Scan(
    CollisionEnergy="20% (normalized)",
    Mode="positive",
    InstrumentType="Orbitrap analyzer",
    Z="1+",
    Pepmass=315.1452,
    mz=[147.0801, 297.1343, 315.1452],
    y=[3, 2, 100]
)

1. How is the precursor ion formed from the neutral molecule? [M+H]+
2. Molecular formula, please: C16H18N4O3
3. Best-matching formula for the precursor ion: C16H19N4O3+
4. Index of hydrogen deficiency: 10
5. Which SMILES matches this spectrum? O=C(COc1ccccc1)Nc1cnc(N2CCOCC2)nc1
6. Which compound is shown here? N-[2-(MORPHOLIN-4-YL)PYRIMIDIN-5-YL]-2-PHENOXYACETAMIDE
